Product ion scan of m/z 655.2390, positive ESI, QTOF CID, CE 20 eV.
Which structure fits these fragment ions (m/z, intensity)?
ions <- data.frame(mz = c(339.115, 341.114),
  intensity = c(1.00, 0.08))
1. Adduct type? [2M+Na]+
2. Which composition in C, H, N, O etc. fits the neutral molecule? C17H20N2O2S
